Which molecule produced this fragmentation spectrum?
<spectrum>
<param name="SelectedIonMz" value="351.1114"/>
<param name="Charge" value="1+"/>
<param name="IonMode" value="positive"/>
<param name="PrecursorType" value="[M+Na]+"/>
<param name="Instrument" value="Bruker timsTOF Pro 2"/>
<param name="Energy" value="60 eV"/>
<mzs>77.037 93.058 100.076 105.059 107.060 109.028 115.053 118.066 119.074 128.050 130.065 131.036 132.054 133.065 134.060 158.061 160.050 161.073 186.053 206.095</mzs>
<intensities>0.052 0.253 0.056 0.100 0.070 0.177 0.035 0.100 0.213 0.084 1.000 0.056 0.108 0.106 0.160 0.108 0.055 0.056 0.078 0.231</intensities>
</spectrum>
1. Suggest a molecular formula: C18H17FN2O3
2. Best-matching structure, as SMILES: Cc1ccc2c(c1)OCCN2C(=O)CNC(=O)c1cccc(F)c1
3. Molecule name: 3-fluoro-N-[2-(7-methyl-3,4-dihydro-2H-1,4-benzoxazin-4-yl)-2-oxoethyl]benzamide
